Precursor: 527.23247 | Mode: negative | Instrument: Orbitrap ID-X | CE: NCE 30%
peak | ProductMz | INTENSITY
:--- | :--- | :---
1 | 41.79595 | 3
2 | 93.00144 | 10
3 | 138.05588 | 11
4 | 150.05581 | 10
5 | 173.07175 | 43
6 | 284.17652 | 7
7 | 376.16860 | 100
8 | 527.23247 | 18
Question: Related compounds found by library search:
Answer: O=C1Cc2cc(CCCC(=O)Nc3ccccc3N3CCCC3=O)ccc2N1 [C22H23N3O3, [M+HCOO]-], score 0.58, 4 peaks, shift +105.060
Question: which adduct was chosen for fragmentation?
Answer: [M-H]-
Question: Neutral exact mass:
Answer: 528.2406
Question: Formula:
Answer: C27H36N4O5S
Question: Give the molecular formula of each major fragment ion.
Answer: 376.16860 C19H26N3O3S-; 173.07175 C10H9N2O-; 150.05581 C8H8NO2-; 138.05588 C7H8NO2-; 93.00144 C2H5O2S-
Question: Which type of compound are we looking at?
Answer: Organoheterocyclic compounds > Indoles and derivatives > Indolecarboxylic acids and derivatives
Question: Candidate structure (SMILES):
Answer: CCS(=O)(=O)N1CCC(C(C)n2c(C)c(C(=O)NCc3c(OC)cc(C)[nH]c3=O)c3ccccc32)CC1
